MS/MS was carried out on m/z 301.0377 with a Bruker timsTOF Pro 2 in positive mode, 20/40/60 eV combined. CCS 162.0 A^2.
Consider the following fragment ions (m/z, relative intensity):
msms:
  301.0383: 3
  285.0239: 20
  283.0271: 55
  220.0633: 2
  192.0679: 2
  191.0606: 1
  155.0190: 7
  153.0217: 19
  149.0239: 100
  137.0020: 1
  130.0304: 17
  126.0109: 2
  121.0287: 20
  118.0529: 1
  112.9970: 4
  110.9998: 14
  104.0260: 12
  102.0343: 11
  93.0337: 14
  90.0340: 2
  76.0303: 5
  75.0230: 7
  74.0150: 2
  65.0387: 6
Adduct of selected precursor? [M+H]+
Formulas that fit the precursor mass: C15H9ClN2O3 (+0.8 ppm), C12H13Cl2F3O (+2.9 ppm), C12H16Cl2F2S (-4.5 ppm), C13H14ClO4P (-4.7 ppm), C9H11ClF2N2O5 (-6.8 ppm); 70 CHNOPSFCl formulas within 10 ppm
Candidate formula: C15H9ClN2O3
Ring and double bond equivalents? 12
Functional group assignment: carboxylic acid, benzene ring, aryl chloride
Candidate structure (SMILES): c1cc(-c2noc(-c3ccccc3C(=O)O)n2)ccc1Cl
